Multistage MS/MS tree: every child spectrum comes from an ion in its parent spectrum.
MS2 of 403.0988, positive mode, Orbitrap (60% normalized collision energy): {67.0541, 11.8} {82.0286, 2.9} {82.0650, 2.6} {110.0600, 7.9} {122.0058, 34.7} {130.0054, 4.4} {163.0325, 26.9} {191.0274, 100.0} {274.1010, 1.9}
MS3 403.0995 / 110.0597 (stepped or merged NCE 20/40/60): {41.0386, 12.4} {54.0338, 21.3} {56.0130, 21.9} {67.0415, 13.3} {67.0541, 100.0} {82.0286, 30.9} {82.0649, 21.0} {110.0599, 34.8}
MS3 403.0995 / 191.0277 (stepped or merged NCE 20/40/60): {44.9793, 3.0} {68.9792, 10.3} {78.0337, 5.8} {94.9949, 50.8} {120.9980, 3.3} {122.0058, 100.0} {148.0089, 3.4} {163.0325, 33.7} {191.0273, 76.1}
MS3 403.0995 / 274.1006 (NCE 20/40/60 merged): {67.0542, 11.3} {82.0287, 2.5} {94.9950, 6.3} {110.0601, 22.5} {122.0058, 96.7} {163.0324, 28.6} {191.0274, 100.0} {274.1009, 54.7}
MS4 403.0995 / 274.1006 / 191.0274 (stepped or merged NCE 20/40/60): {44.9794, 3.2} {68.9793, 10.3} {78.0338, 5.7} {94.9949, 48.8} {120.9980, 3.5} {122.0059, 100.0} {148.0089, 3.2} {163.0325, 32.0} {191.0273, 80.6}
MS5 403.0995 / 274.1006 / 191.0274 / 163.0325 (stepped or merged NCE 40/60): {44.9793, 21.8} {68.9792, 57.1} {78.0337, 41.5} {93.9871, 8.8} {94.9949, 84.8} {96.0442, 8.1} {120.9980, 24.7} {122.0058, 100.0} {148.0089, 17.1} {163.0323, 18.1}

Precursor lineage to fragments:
C19H20ClN4O2S+, minus C13H12ClN3OS gives C6H8NO+
C19H20ClN4O2S+, minus C10H13ClN2O gives C9H7N2OS+
C19H20ClN4O2S+, minus C5H4ClNO gives C14H16N3OS+, minus C5H9N gives C9H7N2OS+, minus CO gives C8H7N2S+
1. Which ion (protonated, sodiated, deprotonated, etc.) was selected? [M+H]+
2. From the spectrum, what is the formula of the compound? C19H19ClN4O2S
3. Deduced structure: c1csc(-c2cc(C(=O)N3CCCC(Oc4ccncc4Cl)C3)n(C)n2)c1
